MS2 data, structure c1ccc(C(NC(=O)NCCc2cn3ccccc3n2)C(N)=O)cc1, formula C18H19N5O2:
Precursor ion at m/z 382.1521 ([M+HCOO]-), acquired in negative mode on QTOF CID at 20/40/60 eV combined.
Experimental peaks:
s (>30%): 336.147 [C18H18N5O2-]	149.072 [C8H9N2O-]. m (5-30%): 116.052 [C8H6N-]. w (<5%): 337.161 [C18H19N5O2-]	293.138	218.127	108.058 [C5H6N3-]	107.060.
